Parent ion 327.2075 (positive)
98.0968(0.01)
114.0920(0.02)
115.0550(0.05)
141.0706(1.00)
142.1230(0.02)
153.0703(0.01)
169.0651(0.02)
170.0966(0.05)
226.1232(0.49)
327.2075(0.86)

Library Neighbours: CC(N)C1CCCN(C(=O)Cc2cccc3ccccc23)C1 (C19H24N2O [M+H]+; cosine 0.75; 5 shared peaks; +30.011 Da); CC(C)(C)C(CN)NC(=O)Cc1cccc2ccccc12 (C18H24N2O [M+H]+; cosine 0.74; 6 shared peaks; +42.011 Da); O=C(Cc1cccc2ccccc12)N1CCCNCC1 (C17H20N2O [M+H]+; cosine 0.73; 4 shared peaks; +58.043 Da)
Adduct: [M+H]+
Neutral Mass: 326.1994
Formula: C20H26N2O2
Precursor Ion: C20H27N2O2+
Fragments: 226.1232 C15H16NO+; 170.0966 C12H12N+; 141.0706 C11H9+
Groups: amide; alcohol; tertiary amine; benzene ring; piperidine
Smiles: O=C(Cc1ccc2ccccc2c1)NCCCN1CCC(O)CC1
Instrument: Bruker timsTOF Pro 2
Collision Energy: 20/40/60 eV combined
Ccs: 180.9
